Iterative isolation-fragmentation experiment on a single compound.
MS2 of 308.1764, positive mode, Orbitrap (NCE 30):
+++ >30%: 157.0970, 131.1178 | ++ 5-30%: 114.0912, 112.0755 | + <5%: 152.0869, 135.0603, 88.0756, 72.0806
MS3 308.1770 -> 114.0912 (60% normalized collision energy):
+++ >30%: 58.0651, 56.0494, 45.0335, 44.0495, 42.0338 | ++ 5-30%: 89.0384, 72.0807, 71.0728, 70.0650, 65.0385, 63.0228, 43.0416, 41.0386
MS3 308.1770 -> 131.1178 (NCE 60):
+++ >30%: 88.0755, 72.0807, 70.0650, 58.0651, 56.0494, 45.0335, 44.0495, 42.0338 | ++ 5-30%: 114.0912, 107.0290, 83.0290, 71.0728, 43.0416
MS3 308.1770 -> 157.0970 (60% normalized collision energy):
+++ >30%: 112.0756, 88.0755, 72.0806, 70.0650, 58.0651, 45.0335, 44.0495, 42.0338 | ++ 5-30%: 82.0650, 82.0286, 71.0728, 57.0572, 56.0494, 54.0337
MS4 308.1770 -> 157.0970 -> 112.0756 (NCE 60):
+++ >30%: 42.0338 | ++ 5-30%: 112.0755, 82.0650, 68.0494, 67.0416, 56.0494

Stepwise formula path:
C16H23FN3O2+ -(C10H11FN2O)-> C6H12NO+
C16H23FN3O2+ -(C10H8FNO)-> C6H15N2O+
C16H23FN3O2+ -(C9H10FN)-> C7H13N2O2+ -(CH3NO)-> C6H10NO+
Which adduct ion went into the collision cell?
[M+H]+
Which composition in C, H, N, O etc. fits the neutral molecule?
C16H22FN3O2
What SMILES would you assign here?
CN1CCOC(CNC(=O)NC2CC2c2cccc(F)c2)C1
